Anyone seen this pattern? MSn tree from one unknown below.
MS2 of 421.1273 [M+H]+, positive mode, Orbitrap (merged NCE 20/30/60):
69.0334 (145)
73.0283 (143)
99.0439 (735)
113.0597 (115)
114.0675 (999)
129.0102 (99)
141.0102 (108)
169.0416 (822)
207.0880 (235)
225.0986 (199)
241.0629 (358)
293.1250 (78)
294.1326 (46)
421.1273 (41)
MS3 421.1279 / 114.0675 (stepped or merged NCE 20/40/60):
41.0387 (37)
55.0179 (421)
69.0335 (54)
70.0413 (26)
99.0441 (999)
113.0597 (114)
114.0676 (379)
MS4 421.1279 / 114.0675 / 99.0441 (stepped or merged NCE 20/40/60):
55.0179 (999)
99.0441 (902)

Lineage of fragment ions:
C19H22ClN4O5+, minus C13H12ClN4O3 gives C6H10O2+, minus CH3 gives C5H7O2+
Q: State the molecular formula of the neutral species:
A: C19H21ClN4O5
Q: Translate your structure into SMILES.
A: Cn1c(=O)c2c(ncn2CCOC(=O)C(C)(C)Oc2ccc(Cl)cc2)n(C)c1=O
Q: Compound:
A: Etofylline clofibrate
